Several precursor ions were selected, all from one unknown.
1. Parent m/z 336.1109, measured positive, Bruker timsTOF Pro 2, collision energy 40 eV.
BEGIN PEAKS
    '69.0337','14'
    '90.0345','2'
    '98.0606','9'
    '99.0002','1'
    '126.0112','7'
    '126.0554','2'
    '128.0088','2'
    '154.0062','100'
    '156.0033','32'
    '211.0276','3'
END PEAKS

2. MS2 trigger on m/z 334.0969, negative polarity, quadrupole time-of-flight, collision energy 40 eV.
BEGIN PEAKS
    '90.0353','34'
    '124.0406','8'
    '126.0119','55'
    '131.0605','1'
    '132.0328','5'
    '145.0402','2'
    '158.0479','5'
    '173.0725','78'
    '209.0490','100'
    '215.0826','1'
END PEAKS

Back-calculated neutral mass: 335.1036 from 336.1109 as [M+H]+, 335.1042 from 334.0969 as [M-H]-.
Deduce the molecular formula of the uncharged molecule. C16H18ClN3O3. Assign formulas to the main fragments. from the [M+H]+ precursor, 154.0062 C7H5ClNO+, 126.0112 C6H5ClN+, 98.0606 C5H8NO+, 69.0337 C4H5O+. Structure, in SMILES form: c1(NC(=O)CNC(=O)C2CC2)ccc(C(=O)NC2CC2)c(Cl)c1.
